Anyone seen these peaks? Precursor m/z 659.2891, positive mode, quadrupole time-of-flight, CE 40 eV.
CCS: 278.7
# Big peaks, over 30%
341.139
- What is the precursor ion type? [2M+Na]+
- What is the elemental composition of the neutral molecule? C16H19FN4O2
- MS2 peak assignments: 341.139 C16H19FN4NaO2+
